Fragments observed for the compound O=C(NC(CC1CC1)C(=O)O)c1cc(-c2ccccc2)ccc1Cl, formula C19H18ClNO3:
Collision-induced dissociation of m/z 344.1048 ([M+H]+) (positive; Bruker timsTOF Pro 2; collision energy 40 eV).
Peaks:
215.026[100%] <C13H8ClO+>
187.032[10%] <C12H8Cl+>
152.063[57%] <C12H8+>
